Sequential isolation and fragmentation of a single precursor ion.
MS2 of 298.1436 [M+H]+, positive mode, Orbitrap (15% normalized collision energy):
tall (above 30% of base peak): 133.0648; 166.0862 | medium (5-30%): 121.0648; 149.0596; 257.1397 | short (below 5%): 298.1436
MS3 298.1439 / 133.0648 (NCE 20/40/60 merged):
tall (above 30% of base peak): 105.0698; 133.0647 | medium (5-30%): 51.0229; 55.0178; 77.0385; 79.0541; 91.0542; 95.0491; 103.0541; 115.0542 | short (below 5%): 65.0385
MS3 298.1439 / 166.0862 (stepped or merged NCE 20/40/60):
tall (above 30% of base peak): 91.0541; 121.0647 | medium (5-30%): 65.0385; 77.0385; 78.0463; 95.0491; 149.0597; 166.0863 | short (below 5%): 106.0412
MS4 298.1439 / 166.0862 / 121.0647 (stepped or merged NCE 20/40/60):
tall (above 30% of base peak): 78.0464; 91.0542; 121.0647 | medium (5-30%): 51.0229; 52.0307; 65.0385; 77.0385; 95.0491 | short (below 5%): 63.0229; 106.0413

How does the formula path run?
C18H20NO3+, minus C9H11NO2 gives C9H9O+
C18H20NO3+, minus C9H8O gives C9H12NO2+, minus CH3NO gives C8H9O+
What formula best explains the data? C18H19NO3
What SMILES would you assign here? COc1cccc(CC(=O)NC2c3ccccc3CC2O)c1
